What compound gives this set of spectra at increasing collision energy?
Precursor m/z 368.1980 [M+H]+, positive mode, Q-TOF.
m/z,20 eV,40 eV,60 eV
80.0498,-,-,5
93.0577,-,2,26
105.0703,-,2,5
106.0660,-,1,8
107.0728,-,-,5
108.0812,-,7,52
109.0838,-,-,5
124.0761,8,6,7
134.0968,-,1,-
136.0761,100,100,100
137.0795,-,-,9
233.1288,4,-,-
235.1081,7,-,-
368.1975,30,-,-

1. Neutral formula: C21H25N3O3
2. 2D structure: O=c1[nH]c(C)cc(C)c1CNC(=O)C1CC(=O)N(CCc2ccccc2)C1
